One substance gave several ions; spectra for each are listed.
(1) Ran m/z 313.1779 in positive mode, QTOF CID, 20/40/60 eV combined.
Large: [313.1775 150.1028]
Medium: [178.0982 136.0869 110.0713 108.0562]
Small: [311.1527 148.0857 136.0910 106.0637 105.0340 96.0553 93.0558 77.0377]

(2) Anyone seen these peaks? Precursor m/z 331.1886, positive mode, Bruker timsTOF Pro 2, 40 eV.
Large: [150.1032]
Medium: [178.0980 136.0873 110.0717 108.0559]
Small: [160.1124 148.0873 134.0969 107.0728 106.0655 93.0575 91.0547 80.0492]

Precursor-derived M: 330.1812 from 313.1779 as [M+H-H2O]+; 330.1813 from 331.1886 as [M+H]+.
Q: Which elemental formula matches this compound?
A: C16H22N6O2
Q: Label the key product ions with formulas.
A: from the [M+H-H2O]+ precursor, 178.0982 C9H12N3O+, 150.1028 C8H12N3+, 136.0869 C7H10N3+, 110.0713 C5H8N3+, 108.0562 C5H6N3+
Q: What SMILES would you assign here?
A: Cn1cc(N2CCCC(n3cc(CC4(O)CCC4)nn3)C2=O)cn1
